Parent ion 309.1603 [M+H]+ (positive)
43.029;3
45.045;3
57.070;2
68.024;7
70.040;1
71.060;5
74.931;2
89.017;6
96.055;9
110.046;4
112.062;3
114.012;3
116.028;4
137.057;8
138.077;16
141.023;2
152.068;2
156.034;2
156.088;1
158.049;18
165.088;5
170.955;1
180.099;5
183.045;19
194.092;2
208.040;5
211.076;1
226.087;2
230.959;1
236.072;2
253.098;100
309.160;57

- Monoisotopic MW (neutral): 308.1532
- Give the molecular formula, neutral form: C12H20N8S
- Product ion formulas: 253.098 C8H13N8S+; 138.077 C5H8N5+; 68.024 C2H2N3+
- SMILES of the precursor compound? CCNc1nc(NC(C)(C)C)nc(-n2cnc(SC)n2)n1
- What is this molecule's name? N2-TERT-BUTYL-N4-ETHYL-6-[3-(METHYLSULFANYL)-1H-1,2,4-TRIAZOL-1-YL]-1,3,5-TRIAZINE-2,4-DIAMINE
- Instrument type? Orbitrap ID-X
- Collision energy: merged NCE 20/30/45/60
